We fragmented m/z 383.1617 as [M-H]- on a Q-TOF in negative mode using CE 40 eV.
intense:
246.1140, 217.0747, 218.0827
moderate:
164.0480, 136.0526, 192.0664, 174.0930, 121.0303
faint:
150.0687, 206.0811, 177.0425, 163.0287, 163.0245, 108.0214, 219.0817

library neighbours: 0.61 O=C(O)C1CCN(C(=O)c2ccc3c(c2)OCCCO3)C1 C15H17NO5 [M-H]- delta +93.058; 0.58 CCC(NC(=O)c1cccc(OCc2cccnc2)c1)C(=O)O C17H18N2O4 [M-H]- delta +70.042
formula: C21H24N2O5
precursor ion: C21H23N2O5-
fragments: 246.1140 C14H16NO3-, 218.0827 C12H12NO3-, 192.0664 C10H10NO3-, 164.0480 C9H8O3-, 136.0526 C8H8O2-
groups: carboxylic acid; amide; benzene ring; pyridine; piperidine
smiles: CCOc1cc(C(=O)N2CCC(C(=O)O)CC2)ccc1OCc1cccnc1
name: 1-{3-ethoxy-4-[(pyridin-3-yl)methoxy]benzoyl}piperidine-4-carboxylic acid
